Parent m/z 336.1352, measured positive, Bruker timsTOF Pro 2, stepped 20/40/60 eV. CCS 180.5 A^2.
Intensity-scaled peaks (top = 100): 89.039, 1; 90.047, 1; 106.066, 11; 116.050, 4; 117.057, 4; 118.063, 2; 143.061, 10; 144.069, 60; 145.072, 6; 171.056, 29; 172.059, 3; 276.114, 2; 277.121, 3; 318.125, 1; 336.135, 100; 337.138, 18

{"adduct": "[M+H]+", "formula": "C19H17N3O3", "precursor_ion": "C19H18N3O3+", "fragments": "171.056 C10H7N2O+, 144.069 C9H8N2+, 143.061 C9H7N2+, 117.057 C8H7N+, 116.050 C8H6N+, 106.066 C7H8N+", "groups": "carboxylic acid; amide; benzene ring; imidazole", "smiles": "O=C(O)CCc1ccc(NC(=O)c2ccc(-n3ccnc3)cc2)cc1"}
